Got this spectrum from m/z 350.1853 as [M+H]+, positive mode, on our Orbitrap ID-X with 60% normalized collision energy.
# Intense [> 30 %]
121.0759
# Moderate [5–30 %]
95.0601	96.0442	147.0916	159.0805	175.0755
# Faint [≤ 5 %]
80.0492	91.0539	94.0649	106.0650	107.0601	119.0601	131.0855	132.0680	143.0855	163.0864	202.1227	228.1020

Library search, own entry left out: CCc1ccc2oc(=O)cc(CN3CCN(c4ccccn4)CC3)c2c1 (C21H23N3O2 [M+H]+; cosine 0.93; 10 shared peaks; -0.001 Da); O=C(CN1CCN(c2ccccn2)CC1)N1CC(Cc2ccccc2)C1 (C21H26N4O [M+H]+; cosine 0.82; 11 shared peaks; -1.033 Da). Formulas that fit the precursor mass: C16H23F4N3O (+0.9 ppm), C21H23N3O2 (-2.9 ppm), C14H28FN5S2 (+2.9 ppm), C13H25ClFN7O (-3.7 ppm); 19 CHNOPSFCl formulas within 5 ppm. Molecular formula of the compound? C21H23N3O2. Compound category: Organoheterocyclic compounds / Diazinanes. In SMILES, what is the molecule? Cc1cc(C)c2c(CN3CCN(c4ccccn4)CC3)cc(=O)oc2c1.
